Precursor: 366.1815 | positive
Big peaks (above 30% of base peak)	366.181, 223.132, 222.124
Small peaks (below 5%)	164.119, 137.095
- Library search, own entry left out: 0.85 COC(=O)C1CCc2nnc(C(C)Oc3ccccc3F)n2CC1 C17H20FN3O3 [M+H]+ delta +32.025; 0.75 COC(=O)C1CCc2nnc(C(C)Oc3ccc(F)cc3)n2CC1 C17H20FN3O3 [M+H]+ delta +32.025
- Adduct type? [M+H]+
- MONOISOTOPIC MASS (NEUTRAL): 365.1739
- Formulas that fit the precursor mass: C21H23N3O3 (+0.8 ppm), C18H30ClF2NS (-3.6 ppm), C15H28ClN3O5 (+6.8 ppm), C16H29F2N3S2 (-7.9 ppm), C11H26F3N5O3S (+9.3 ppm); 55 CHNOPSFCl formulas within 10 ppm
- Formula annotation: C21H23N3O3
- Propose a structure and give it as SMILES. COC(=O)C1CCc2nnc(C(C)Oc3ccc4ccccc4c3)n2CC1
- MS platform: Bruker timsTOF Pro 2
- Energy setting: 20 eV
- Collision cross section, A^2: 189.2
